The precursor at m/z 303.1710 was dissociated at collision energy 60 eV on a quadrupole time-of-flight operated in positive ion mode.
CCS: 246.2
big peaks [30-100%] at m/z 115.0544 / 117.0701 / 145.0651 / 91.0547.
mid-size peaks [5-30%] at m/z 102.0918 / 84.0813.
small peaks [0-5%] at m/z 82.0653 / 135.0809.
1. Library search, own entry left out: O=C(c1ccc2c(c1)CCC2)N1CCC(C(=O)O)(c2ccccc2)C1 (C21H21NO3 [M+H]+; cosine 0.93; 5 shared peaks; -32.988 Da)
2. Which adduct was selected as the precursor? [M+H]+
3. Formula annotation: C17H22N2O3
4. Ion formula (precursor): C17H23N2O3+
5. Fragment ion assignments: 145.0651 C10H9O+, 117.0701 C9H9+, 115.0544 C9H7+, 102.0918 C5H12NO+, 91.0547 C7H7+
6. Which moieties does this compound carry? amide, alcohol, benzene ring, pyrrolidine
7. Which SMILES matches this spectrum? O=C(NCC(=O)N1CCC(CO)C1)c1ccc2c(c1)CCC2
